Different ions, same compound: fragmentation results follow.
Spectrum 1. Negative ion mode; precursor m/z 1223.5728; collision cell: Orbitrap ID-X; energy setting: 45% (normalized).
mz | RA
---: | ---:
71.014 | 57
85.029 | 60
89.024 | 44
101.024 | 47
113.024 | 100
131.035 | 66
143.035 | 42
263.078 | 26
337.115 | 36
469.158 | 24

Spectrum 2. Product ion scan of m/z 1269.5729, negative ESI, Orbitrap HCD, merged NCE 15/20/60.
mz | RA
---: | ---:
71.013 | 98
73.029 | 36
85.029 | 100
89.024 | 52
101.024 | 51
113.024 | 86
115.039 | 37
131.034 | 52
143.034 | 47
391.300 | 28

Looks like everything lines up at 1224.5801 from 1223.5728 as [M-H]-, 1224.5747 from 1269.5729 as [M+HCOO]- neutral.
1. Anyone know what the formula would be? C57H92O28
2. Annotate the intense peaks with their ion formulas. from the [M+HCOO]- precursor, 131.034 C5H7O4-; 113.024 C5H5O3-; 89.024 C3H5O3-; 85.029 C4H5O2-; 71.013 C3H3O2-
3. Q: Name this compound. Platycodin D
4. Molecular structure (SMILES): CC1OC(OC2C(OC(=O)C34CCC(C)(C)CC3C3=CCC5C6(C)CC(O)C(OC7OC(CO)C(O)C(O)C7O)C(CO)(CO)C6CCC5(C)C3(C)CC4O)OCC(O)C2O)C(O)C(O)C1OC1OCC(O)C(OC2OCC(O)(CO)C2O)C1O
5. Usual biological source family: Campanulaceae
